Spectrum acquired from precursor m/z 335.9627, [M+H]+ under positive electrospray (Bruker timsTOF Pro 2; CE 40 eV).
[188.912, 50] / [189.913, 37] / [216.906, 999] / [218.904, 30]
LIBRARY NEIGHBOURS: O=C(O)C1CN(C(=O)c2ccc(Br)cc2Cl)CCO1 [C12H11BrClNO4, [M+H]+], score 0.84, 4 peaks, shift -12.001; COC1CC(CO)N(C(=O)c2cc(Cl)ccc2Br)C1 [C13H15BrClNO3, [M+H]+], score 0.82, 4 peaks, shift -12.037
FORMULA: C11H11BrClNO4
SMILES: CC(O)(CNC(=O)c1ccc(Br)cc1Cl)C(=O)O
